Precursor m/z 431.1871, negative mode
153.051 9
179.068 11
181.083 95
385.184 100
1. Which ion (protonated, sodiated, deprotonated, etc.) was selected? [M+HCOO]-
2. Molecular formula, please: C21H24F2N4O
3. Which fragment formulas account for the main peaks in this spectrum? 385.184 C21H23F2N4O-, 181.083 C11H11F2-, 179.068 C11H9F2-, 153.051 C9H7F2-
4. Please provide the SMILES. O=C(NCC1CCCN1c1cccnn1)C1(c2cc(F)cc(F)c2)CCCC1
5. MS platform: Bruker timsTOF Pro 2
6. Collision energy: 20/40/60 eV combined
7. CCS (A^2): 200.8
